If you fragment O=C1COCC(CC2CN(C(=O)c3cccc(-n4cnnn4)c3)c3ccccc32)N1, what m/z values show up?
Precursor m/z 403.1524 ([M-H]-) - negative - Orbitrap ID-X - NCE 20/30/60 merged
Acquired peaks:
- mz 116.0376 intensity 0.19
- mz 117.0453 intensity 0.16
- mz 260.0826 intensity 0.06
- mz 274.0976 intensity 0.06
- mz 288.1139 intensity 0.09
- mz 300.1141 intensity 0.07
- mz 375.1463 intensity 1.00
